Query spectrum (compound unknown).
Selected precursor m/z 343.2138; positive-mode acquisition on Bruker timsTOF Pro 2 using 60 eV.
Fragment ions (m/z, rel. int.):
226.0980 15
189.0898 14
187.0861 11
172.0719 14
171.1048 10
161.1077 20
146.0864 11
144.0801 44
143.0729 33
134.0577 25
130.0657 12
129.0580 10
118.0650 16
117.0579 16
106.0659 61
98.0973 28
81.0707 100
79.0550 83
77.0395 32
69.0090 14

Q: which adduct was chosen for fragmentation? [M+H]+
Exact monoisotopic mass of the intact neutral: 342.2056
m/z 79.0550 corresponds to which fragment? C6H7+
Motif-indicating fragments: 77.0395 = phenyl
Assigned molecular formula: C19H26N4O2
Ring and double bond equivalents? 9
SMILES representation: CCc1noc(-c2ccc(C)c(NC3CCC(NC(C)=O)CC3)c2)n1
Q: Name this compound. N-(4-{[5-(3-ethyl-1,2,4-oxadiazol-5-yl)-2-methylphenyl]amino}cyclohexyl)acetamide
